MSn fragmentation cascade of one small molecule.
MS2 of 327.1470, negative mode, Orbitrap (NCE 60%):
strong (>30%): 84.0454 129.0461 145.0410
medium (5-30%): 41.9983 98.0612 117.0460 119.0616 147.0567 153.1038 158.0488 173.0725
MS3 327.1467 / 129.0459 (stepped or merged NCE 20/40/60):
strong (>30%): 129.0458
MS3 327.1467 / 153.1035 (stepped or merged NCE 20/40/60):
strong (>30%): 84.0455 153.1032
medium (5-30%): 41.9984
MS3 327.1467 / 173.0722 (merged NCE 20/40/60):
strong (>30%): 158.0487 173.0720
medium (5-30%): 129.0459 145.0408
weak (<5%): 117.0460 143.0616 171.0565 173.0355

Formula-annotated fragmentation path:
C17H19N4O3-, minus C9H14N2O3 gives C8H5N2-
C17H19N4O3-, minus C9H6N2O2 gives C8H13N2O-
C17H19N4O3-, minus C7H10N2O2 gives C10H9N2O-
- What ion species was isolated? [M-H]-
- Suggest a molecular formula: C17H20N4O3
- Putative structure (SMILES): O=C1CC(C(=O)N2CCN(C(=O)C3CC3)CC2)c2cccnc2N1
